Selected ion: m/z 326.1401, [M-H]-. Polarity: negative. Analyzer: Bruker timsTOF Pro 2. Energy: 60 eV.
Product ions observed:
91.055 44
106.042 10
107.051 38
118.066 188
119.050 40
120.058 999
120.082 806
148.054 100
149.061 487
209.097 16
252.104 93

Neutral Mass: 327.1471
Precursor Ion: C19H20NO4-
Formula: C19H21NO4
Rdbe: 10
Smiles: Cc1ccc(N(C)C(=O)c2cc(C)c(OCC(=O)O)c(C)c2)cc1
